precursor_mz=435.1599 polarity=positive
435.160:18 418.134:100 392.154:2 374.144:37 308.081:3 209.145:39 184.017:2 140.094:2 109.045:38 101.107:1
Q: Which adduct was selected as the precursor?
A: [M+H]+
Q: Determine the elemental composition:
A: C21H24ClFN4O3
Q: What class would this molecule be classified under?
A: Benzenoids > Benzene and substituted derivatives > N-phenylureas
Q: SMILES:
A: Fc1ccc(CN2CCN(C(=O)COc3ccc(Cl)cc3NC(N)=O)C(C)C2)cc1
Q: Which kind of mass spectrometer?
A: Orbitrap ID-X
Q: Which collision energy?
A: NCE 15%
